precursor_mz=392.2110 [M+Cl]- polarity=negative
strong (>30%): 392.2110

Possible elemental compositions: C21H31N3O2 (-0.1 ppm), C18H35ClF3N (+1.6 ppm), C14H28FN9O (+4.2 ppm), C19H36NO3P (-4.7 ppm); 12 CHNOPSFCl formulas within 5 ppm. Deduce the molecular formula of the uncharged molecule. C21H31N3O2. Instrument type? Orbitrap ID-X. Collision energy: NCE 15%.
